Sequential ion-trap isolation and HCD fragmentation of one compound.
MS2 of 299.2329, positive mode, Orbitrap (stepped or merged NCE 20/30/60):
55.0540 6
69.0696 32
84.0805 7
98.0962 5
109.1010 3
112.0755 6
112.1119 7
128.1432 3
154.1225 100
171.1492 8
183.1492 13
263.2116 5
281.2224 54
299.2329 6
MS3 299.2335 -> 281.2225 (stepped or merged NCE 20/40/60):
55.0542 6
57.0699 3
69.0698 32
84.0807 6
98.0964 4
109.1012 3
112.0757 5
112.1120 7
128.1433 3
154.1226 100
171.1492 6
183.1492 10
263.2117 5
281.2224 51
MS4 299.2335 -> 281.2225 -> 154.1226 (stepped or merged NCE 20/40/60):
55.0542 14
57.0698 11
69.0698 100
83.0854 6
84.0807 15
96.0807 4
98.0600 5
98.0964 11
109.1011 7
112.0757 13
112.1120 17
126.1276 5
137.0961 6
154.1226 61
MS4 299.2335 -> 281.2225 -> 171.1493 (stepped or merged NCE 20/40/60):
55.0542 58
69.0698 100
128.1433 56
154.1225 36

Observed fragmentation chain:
C16H31N2O3+ -(H2O)-> C16H29N2O2+ -(C7H13NO)-> C9H16NO+
C16H31N2O3+ -(H2O)-> C16H29N2O2+ -(C7H10O)-> C9H19N2O+
Which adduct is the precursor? [M+H]+
Write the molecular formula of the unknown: C16H30N2O3
Best-matching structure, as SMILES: N(CCC1(O)CCOCC1)C(=O)N1CCCC(C)(C)CC1
